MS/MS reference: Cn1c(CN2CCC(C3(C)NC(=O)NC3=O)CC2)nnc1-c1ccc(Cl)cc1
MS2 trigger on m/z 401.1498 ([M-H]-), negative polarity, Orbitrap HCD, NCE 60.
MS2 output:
41.9980 100 CNO-
112.0272 41
111.0194 19 C4H3N2O2-
208.1081 10
126.0429 9
210.1237 6
55.0296 4 C2H3N2-
137.0354 3 C6H5N2O2-
